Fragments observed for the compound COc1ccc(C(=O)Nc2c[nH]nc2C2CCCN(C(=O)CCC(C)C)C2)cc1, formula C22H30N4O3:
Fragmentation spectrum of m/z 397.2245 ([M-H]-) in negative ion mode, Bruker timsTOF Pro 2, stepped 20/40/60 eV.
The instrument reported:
strong (>30%): 397.223 299.151
medium (5-30%): 282.123 352.165 228.078
weak (<5%): 194.095 283.120 270.126 191.094 284.126 215.072 220.109
Collision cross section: 210.7
